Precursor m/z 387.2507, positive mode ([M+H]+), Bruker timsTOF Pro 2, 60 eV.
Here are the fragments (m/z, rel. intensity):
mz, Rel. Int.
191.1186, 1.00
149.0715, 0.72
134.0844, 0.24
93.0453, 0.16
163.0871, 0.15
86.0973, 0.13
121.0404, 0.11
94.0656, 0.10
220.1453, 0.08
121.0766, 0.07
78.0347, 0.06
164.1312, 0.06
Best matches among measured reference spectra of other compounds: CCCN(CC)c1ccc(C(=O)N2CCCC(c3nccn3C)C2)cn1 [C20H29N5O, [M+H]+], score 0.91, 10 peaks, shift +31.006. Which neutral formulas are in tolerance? C20H30N6O2 (+1.0 ppm), C25H35FS (-2.4 ppm), C15H30F4N6O (+4.4 ppm), C17H36F2N2O3S (+5.1 ppm); 44 CHNOPSFCl formulas within 10 ppm. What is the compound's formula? C20H30N6O2. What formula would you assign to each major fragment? 191.1186 C11H15N2O+, 163.0871 C9H11N2O+, 149.0715 C8H9N2O+, 134.0844 C8H10N2+, 93.0453 C5H5N2+. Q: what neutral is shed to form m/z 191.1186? C9H16N4O. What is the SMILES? CCCN(CC)c1ccc(C(=O)N2CCCC(c3nc(N(C)C)no3)C2)cn1.
